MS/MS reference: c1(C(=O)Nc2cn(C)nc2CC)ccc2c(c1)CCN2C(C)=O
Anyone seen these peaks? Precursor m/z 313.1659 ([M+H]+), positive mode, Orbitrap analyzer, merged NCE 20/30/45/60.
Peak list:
[118.0648, 15]; [120.0804, 7]; [123.0550, 2]; [136.0753, 2]; [137.0394, 2]; [146.0597, 100]; [162.0911, 4]; [188.0706, 38]; [313.1670, 36]
